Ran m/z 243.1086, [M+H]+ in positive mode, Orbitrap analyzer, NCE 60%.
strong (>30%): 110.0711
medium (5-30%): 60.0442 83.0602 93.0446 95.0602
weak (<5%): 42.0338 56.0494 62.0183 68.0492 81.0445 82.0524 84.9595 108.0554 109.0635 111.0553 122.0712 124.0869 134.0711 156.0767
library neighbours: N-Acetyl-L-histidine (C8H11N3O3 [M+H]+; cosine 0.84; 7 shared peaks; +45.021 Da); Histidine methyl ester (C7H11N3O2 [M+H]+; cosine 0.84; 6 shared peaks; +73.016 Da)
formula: C9H14N4O4
fragments: 110.0711 C5H8N3+; 95.0602 C5H7N2+; 93.0446 C5H5N2+; 83.0602 C4H7N2+; 60.0442 C2H6NO+
diagnostic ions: 110.0711 = histidine immonium
class: Carboxylic acids and derivatives / Amino acids, peptides, and analogues
smiles: NC(CO)C(=O)NC(Cc1cnc[nH]1)C(=O)O
name: Ser-His
